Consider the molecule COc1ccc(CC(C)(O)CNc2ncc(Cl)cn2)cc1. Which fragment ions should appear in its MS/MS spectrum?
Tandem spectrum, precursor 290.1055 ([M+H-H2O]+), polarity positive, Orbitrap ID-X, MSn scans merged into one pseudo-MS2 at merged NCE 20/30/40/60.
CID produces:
78.046 , 47 <C6H6+>
85.979 , 18
91.054 , 15 <C7H7+>
115.006 , 12 <C4H4ClN2+>
121.065 , 100 <C8H9O+>
131.001 , 17
142.017 , 70 <C5H5ClN3+>
290.106 , 38 <C15H17ClN3O+>
